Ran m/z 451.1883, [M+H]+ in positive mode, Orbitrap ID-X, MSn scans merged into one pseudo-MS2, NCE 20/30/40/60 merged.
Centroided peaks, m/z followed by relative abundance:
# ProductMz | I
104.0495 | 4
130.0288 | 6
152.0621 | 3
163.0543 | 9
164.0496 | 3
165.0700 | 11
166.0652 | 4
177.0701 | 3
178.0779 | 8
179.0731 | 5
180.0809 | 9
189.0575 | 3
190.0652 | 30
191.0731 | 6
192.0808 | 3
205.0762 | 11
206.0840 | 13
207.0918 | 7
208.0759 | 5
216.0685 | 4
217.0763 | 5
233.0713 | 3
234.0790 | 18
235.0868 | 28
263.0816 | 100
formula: C26H22N6O2
smiles: N#Cc1cccnc1N1CCN(C(=O)c2cccc(Cc3n[nH]c(=O)c4ccccc34)c2)CC1
